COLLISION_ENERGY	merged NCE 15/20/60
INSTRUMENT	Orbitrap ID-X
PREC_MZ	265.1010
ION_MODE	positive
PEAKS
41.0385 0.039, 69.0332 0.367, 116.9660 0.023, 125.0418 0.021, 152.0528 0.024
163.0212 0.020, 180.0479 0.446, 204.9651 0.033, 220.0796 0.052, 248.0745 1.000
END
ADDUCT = [M+H]+
FORMULA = C13H16N2O2S
SMILES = NC(=O)c1c(NC(=O)C2CC2)sc2c1CCCC2
